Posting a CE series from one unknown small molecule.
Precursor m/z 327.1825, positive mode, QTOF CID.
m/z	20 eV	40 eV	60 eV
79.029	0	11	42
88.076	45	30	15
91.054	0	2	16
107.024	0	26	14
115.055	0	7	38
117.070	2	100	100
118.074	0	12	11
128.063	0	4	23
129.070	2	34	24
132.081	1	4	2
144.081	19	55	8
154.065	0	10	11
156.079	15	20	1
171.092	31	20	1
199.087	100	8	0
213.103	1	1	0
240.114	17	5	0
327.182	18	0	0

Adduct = [M+H]+
Fragments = 240.114 C14H14N3O+, 171.092 C11H11N2+, 154.065 C11H8N+, 144.081 C10H10N+, 129.070 C10H9+, 128.063 C10H8+, 117.070 C9H9+, 115.055 C9H7+
Formula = C18H22N4O2
Smiles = Cc1ccc(C(CNc2oc(C)nc2C#N)N2CCOCC2)cc1
